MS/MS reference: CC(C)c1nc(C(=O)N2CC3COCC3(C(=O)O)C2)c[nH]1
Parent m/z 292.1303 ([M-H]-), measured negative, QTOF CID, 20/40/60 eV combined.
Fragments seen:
292.1308 100
248.1407 39
218.1299 27
156.0666 36
152.0828 13
109.0777 31
108.0697 2
Ion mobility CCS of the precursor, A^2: 168.3
